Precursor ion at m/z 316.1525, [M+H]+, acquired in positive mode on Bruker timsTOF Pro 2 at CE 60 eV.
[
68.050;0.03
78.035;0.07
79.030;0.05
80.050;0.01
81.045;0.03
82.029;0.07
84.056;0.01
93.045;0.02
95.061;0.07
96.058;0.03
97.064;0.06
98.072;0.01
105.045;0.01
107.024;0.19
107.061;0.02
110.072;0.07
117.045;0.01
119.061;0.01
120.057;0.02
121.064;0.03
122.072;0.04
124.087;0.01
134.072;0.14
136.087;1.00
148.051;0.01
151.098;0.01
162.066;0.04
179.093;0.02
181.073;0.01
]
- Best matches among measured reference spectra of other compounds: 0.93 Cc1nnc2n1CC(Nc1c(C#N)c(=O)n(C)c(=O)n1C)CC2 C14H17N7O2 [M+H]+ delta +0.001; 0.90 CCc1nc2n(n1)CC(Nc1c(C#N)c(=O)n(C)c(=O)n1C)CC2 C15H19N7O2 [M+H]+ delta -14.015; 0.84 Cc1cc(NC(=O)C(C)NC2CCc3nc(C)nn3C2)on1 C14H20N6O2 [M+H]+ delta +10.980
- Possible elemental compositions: C14H17N7O2 (+2.7 ppm), C9H23FN5O4P (-6.2 ppm), C11H23F2N3O3S (+7.6 ppm); 38 CHNOPSFCl formulas within 10 ppm
- What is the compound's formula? C14H17N7O2
- For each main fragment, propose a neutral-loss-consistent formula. 136.087 C7H10N3+, 134.072 C7H8N3+, 110.072 C5H8N3+, 107.024 C5H3N2O+, 95.061 C5H7N2+
- In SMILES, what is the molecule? Cc1nc2n(n1)CC(Nc1c(C#N)c(=O)n(C)c(=O)n1C)CC2
